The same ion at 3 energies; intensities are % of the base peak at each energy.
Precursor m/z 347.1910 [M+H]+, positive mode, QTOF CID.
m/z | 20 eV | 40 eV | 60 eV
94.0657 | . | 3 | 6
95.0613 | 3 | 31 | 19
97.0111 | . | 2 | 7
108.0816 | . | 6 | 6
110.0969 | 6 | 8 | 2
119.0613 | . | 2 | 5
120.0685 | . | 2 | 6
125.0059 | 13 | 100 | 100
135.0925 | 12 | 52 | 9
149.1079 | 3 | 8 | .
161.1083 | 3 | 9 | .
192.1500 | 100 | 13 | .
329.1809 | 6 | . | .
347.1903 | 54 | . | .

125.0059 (C6H5OS+) becomes the base peak at high energy, while 192.1500 (C11H18N3+) holds that role at low energy.
Fragments	192.1500 C11H18N3+; 135.0925 C8H11N2+; 125.0059 C6H5OS+; 95.0613 C5H7N2+
Formula	C18H26N4OS
Smiles	Cc1ccc(C(=O)N(C)CC2CCCN(C)C2c2cnn(C)c2)s1
